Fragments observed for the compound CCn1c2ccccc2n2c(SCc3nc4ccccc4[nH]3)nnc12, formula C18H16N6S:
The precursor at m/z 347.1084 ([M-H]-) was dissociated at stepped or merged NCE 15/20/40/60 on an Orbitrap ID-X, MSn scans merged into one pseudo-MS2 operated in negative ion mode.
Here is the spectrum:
above 30% of base peak	185.0830; 157.0519; 217.0546
5-30%	156.0442; 187.0206; 57.9756; 347.1076
below 5%	160.0100; 132.0567
